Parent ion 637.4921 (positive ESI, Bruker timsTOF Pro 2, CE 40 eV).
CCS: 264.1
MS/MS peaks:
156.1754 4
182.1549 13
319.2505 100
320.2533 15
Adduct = [2M+H]+
Formula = C18H30N4O
Fragments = 319.2505 C18H31N4O+; 182.1549 C11H20NO+; 156.1754 C10H22N+
Smiles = CCC1(CC)CCCN(C(=O)NC2CCc3[nH]ncc3C2)CC1
